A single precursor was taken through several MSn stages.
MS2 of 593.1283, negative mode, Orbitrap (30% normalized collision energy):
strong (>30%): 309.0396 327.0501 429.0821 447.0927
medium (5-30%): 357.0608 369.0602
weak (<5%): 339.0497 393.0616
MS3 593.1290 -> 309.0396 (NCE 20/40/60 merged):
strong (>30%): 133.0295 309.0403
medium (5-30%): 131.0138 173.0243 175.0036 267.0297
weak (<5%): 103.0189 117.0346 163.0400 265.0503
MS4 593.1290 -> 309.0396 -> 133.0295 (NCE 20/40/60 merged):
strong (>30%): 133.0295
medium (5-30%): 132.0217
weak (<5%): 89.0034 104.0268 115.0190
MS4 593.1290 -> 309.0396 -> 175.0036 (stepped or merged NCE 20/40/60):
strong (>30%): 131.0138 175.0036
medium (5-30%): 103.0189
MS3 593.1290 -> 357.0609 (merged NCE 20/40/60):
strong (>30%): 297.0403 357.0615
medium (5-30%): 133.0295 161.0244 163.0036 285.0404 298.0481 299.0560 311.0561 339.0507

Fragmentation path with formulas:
C30H25O13- -(C13H16O7)-> C17H9O6- -(C9H4O4)-> C8H5O2-
C30H25O13- -(C13H16O7)-> C17H9O6- -(C8H6O2)-> C9H3O4-
C30H25O13- -(C12H12O5)-> C18H13O8-
ADDUCT	[M-H]-
FORMULA	C30H26O13
NP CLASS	Shikimates and Phenylpropanoids / Flavonoids / Flavones
SMILES	O=C(C=Cc1ccc(O)cc1)OC1C(c2c(O)cc(O)c3c(=O)cc(-c4ccc(O)c(O)c4)oc23)OC(CO)C(O)C1O
NAME	Orientin-2''-O-p-trans-coumarate
